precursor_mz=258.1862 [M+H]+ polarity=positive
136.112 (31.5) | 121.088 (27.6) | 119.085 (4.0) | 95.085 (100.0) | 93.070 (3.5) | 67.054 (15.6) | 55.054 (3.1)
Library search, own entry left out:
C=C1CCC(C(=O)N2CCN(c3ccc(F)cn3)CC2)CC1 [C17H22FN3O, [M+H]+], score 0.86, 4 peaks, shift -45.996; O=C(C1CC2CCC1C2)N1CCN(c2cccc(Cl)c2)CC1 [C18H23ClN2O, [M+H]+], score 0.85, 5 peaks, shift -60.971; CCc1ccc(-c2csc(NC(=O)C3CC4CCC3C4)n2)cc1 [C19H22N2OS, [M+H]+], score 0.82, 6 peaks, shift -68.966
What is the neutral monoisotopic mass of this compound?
257.1780
Formula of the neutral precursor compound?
C17H23NO
Which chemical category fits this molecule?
Monoterpenoids
Write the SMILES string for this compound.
Cc1cc(C)c(NC(=O)C2CC3CCC2C3)c(C)c1
Instrument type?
Orbitrap ID-X
Which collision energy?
NCE 60%
